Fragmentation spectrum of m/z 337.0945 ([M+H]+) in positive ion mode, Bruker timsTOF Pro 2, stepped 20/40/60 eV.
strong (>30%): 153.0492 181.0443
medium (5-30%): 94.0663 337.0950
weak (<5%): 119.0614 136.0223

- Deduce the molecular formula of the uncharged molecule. C12H15F3N4O2S
- Structure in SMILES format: Cc1cc(C)nc(SCC(=O)NCC(=O)NCC(F)(F)F)n1
